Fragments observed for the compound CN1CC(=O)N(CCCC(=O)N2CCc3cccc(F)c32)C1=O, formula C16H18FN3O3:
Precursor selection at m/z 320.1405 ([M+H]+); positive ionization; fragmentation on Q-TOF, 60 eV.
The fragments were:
ions = [(69.0338,4,"C4H5O+"),(70.0653,15,"C4H8N+"),(82.0651,9,"C5H8N+"),(84.0442,15,"C4H6NO+"),(99.0554,100,"C4H7N2O+"),(109.0447,9,"C7H6F+"),(110.0598,6,"C6H8NO+"),(126.0338,7,"C9H4N+"),(126.0547,11,"C6H8NO2+"),(127.0501,21,"C5H7N2O2+"),(127.0867,12,"C6H11N2O+"),(136.0562,14,"C8H7FN+"),(138.0720,24,"C8H9FN+"),(146.0407,52,"C9H5FN+"),(155.0812,13,"C7H11N2O2+"),(164.0510,14,"C9H7FNO+")]
Ion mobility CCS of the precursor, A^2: 170.0
